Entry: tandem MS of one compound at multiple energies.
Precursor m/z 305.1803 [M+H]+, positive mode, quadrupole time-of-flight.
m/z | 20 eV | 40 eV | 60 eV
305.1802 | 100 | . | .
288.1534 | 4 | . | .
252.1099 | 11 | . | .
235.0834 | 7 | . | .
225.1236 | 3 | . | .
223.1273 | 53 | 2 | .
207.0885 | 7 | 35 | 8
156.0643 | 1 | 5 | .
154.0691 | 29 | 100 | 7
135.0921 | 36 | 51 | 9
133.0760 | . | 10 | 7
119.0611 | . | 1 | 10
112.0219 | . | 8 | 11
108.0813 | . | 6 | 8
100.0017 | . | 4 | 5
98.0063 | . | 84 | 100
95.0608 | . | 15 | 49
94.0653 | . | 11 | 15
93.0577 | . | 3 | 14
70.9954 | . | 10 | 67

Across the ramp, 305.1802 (C16H25N4S+) is the base peak at the low end and 98.0063 (C4H4NS+) at the high end.
- Label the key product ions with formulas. 223.1273 C12H19N2S+; 154.0691 C8H12NS+; 135.0921 C8H11N2+; 119.0611 C7H7N2+; 98.0063 C4H4NS+; 95.0608 C5H7N2+; 94.0653 C6H8N+; 93.0577 C6H7N+
- Formula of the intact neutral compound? C16H24N4S
- Candidate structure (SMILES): Cn1cc(C2CCCN2Cc2csc(C(C)(C)C)n2)cn1
